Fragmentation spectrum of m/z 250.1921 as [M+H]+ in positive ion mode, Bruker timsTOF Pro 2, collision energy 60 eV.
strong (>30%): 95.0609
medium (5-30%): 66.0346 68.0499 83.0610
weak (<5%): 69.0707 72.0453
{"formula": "C14H23N3O", "smiles": "C(NC(=O)C1CCCC1CCC)c1c[nH]nc1C"}
